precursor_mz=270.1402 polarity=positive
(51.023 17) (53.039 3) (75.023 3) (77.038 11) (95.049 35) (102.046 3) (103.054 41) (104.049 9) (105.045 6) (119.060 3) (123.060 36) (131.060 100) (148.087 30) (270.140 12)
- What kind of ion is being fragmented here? [M+H]+
- Formula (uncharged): C16H16FN3
- Fragment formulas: 148.087 C8H10N3+; 131.060 C8H7N2+; 123.060 C8H8F+; 103.054 C8H7+; 77.038 C6H5+
- Tentative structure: CC(NCc1ccc2cn[nH]c2c1)c1ccccc1F
- MS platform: Orbitrap ID-X, MSn scans merged into one pseudo-MS2
- Energy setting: NCE 15/20/30/40/60 merged
